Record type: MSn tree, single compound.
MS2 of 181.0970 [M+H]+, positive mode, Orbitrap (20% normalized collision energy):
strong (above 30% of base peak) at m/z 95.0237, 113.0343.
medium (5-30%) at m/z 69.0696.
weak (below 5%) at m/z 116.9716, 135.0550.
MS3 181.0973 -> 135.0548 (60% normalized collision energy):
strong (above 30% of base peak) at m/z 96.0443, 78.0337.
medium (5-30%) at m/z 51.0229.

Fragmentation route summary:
C9H13N2O2+ -(C2H6O)-> C7H7N2O+
formula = C9H12N2O2
smiles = O=C(O)c1ccnn1C1CCCC1
